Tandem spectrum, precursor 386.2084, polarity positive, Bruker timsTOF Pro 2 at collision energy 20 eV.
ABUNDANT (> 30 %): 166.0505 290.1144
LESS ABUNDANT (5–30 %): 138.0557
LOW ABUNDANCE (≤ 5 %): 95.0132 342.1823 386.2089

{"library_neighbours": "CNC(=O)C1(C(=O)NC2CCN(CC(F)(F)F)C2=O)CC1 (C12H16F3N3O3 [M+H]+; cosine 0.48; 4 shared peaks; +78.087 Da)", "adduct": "[M+H]+", "neutral_mass": "385.2002", "candidate_formulas": "C15H33Cl2N5O2 (0.0 ppm), C21H27N3O4 (+2.5 ppm), C14H32FN5O2S2 (+7.7 ppm), C19H27N7S (-9.7 ppm); 62 CHNOPSFCl formulas within 10 ppm", "formula": "C21H27N3O4", "fragments": "290.1144 C14H16N3O4+; 166.0505 C8H8NO3+; 138.0557 C7H8NO2+", "smiles": "CC1CCC(Oc2cc(CNC(=O)CN(C)C(=O)c3ccco3)ccn2)CC1"}
